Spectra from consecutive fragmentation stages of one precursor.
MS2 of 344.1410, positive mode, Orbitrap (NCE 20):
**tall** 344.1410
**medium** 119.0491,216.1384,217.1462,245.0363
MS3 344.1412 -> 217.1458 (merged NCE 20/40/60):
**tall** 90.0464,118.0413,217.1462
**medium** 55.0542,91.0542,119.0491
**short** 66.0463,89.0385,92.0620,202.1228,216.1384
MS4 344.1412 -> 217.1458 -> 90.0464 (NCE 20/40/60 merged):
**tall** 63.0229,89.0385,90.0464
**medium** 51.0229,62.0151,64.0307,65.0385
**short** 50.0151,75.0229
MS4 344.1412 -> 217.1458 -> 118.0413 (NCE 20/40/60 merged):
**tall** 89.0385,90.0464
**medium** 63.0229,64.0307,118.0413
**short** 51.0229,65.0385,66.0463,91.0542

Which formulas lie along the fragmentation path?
C20H23ClNO2+ -(C6H4ClO)-> C14H19NO+ -(C7H13NO)-> C7H6+
C20H23ClNO2+ -(C6H4ClO)-> C14H19NO+ -(C6H13N)-> C8H6O+
Adduct	[M+H]+
Formula	C20H22ClNO2
Smiles	CC1CCCCN1C(=O)c1cccc(COc2ccccc2Cl)c1
